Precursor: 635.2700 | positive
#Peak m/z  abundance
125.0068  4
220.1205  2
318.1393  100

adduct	[2M+H]+
formula	C15H19N5OS
fragments	318.1393 C15H20N5OS+; 125.0068 C6H5OS+
smiles	Cc1ccc(C(=O)N2CC(N3CCn4c(C)nnc4C3)C2)s1
instrument	Bruker timsTOF Pro 2
collision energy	40 eV
ccs	232.5
